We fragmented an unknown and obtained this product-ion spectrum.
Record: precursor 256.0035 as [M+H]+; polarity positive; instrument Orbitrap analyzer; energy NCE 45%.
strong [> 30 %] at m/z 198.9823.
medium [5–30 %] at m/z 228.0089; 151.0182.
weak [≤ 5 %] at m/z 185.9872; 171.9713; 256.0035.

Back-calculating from [M+H]+, 256.0035 - 1.0073 yields a neutral mass of 254.9962 Da.
13 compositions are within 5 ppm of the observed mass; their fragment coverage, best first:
C9H7ClN3O2P -0.9 ppm, 100%
C8H3ClFN5O2 +1.2 ppm, 100%
C10H7Cl2N3O -1.5 ppm, 100%
C7H3FN5O3P +1.8 ppm, 100%
C5H4ClF2N5O3 -3.3 ppm, 100%
Equal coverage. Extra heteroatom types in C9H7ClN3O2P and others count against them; C10H7Cl2N3O stands (-1.5 ppm, RDBE 8).
Proposed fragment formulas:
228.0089 C9H8Cl2N3+, loss of carbon monoxide (CO)
198.9823 C8H5Cl2N2+, loss of C2H3NO
185.9872 C8H6Cl2N+, loss of C2H2N2O
151.0182 C8H6ClN+, loss of C2H2ClN2O
Fragmentation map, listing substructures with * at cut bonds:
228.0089 *CN1Cc2c(ccc(Cl)c2Cl)NC1=N*
The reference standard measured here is anagrelide, C10H7Cl2N3O, O=C1CN2Cc3c(ccc(Cl)c3Cl)NC2=N1.
Can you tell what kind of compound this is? Diazanaphthalenes / Benzodiazines
